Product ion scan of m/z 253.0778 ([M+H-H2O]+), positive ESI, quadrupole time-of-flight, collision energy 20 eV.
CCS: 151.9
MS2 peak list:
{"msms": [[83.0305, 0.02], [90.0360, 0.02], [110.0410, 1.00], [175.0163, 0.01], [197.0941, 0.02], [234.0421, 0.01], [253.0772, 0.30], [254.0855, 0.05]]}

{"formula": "C15H11FN2O2", "fragments": "110.0410 C6H5FN+", "smiles": "O=C(NCc1ncccc1F)c1coc2ccccc12"}
